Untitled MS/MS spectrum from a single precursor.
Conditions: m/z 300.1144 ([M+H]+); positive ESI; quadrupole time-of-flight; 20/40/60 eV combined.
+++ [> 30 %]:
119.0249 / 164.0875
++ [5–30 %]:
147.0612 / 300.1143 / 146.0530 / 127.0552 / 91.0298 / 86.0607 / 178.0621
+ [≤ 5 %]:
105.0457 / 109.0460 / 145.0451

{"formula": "C16H14FN3O2", "smiles": "N#Cc1cc(C(=O)N2CC(O)CC2c2ccc(F)cc2)c[nH]1"}
